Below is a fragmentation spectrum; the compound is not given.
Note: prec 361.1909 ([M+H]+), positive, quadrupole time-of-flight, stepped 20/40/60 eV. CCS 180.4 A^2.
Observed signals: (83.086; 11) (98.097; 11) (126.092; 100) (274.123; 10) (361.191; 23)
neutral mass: 360.1831
precursor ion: C15H29N4O4S+
fragments: 274.123 C11H20N3O3S+; 126.092 C7H12NO+; 98.097 C6H12N+; 83.086 C6H11+
neutral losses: C4H9NO (morpholine) to 274.123
formula: C15H28N4O4S
rdbe: 4
groups: sulfonamide; urea; piperazine; morpholine
smiles: C1CN(C(=O)N2CCCCCC2)CCN1S(=O)(=O)N1CCOCC1
